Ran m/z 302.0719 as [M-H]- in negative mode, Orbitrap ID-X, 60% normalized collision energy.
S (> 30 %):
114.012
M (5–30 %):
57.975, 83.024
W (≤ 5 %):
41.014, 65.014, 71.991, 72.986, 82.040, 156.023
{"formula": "C13H13N5O2S", "smiles": "CC(=O)Nc1nnc(CC(=O)NN=Cc2ccccc2)s1", "name": "N-{5-[2-(2-benzylidenehydrazino)-2-oxoethyl]-1,3,4-thiadiazol-2-yl}acetamide"}
